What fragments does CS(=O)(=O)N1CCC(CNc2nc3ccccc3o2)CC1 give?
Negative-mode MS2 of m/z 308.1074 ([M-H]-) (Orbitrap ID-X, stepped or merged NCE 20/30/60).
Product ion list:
63.9617/4%
78.9851/4%
93.9959/12%
132.0317/95%
133.0396/95%
174.0579/9%
230.1279/100%
308.1053/94%
